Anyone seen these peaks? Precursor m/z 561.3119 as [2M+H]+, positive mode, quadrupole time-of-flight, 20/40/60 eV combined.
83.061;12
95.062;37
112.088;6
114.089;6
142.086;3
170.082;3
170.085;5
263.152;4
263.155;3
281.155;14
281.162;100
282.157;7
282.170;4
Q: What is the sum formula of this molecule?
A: C13H20N4O3
Q: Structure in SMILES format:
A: Cn1cncc1CNC(=O)CN1CCCCC(O)C1=O
